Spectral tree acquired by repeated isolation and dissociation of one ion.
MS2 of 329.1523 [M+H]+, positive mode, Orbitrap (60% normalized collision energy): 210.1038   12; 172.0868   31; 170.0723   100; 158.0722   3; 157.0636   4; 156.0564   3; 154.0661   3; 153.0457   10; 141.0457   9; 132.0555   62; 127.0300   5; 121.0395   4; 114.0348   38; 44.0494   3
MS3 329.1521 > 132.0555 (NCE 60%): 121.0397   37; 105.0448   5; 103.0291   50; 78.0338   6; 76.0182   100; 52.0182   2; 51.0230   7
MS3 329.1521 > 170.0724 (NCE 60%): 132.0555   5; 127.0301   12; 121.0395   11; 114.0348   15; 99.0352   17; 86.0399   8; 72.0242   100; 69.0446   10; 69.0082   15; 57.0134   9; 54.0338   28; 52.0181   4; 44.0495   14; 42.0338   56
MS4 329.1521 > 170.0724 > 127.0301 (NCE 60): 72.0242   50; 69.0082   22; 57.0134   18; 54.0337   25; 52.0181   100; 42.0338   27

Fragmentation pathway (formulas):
C16H18FN6O+ -(C9H12FN3O)-> C7H6N3+
C16H18FN6O+ -(C9H9N3)-> C7H9FN3O+ -(C2H5N)-> C5H4FN2O+
What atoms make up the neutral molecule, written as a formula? C16H17FN6O. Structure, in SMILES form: Cc1nc(N(C)CC2CN(c3ccc(C#N)cn3)C2)[nH]c(=O)c1F.
